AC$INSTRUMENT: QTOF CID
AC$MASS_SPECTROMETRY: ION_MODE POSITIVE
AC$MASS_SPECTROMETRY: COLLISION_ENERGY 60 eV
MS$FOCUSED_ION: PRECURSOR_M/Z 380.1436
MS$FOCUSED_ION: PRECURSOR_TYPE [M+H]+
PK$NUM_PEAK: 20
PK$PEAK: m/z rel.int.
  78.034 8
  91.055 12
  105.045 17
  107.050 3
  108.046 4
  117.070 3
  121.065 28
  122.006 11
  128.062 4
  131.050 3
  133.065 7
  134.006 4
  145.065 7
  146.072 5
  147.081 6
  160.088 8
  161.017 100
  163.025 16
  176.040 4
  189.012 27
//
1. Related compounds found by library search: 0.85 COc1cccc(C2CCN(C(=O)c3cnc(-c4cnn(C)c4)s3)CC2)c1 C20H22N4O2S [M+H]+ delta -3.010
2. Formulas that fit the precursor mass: C21H21N3O2S (+2.3 ppm), C19H23FNO4P (+3.8 ppm), C18H25ClF3NS (+3.9 ppm), C14H21F3N5O2P (-5.7 ppm), C11H16F3N9O3 (+9.2 ppm); 111 CHNOPSFCl formulas within 10 ppm
3. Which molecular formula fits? C21H21N3O2S
4. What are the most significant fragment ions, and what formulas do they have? 189.012 C9H5N2OS+, 161.017 C8H5N2S+, 147.081 C10H11O+, 145.065 C10H9O+, 133.065 C9H9O+, 121.065 C8H9O+, 91.055 C7H7+, 78.034 C5H4N+
5. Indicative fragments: 91.055 = benzyl/tropylium
6. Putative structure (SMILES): c1(-c2ncc(C(=O)N3CCC(c4cccc(OC)c4)CC3)s2)ccccn1
